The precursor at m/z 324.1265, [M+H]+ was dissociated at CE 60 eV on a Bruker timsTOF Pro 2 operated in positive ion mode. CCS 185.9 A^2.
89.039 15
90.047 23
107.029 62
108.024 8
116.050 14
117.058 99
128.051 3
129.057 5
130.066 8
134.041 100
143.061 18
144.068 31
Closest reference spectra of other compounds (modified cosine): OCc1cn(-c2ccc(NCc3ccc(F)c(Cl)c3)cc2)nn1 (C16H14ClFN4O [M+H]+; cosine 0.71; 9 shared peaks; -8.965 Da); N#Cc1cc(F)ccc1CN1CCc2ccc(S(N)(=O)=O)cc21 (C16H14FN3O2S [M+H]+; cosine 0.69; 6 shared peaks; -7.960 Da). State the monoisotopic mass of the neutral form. 323.1182. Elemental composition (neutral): C17H14FN5O. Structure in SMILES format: C(#N)c1ccc(F)c(CNc2ccc(-n3cc(CO)nn3)cc2)c1.
